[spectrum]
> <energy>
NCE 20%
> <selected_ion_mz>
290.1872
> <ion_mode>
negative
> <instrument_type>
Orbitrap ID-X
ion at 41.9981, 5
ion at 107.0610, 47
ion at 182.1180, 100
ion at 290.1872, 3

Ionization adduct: [M-H]-. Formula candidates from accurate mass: C16H25N3O2 (-0.7 ppm), C9H25N9S (-3.0 ppm), C9H22FN9O (+4.6 ppm); 5 CHNOPSFCl formulas within 5 ppm. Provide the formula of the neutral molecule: C16H25N3O2. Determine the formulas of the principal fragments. 182.1180 C10H16NO2-; 107.0610 C6H7N2-; 41.9981 CNO-. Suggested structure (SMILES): C(C)(CO)(NC(=O)Nc1ccncc1C)C1CCCCC1.
